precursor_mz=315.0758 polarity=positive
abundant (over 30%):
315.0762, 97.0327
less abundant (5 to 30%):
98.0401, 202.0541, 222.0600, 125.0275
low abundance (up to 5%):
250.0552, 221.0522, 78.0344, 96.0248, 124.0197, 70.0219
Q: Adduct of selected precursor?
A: [M+H]+
Q: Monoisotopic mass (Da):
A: 314.0678
Q: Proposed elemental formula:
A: C14H10F4N2O2
Q: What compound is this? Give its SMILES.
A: O=C(Nc1ccc(F)cc1OCC(F)F)c1ccncc1F
Q: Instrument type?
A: Bruker timsTOF Pro 2
Q: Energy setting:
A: 20/40/60 eV combined
Q: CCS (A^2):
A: 170.0
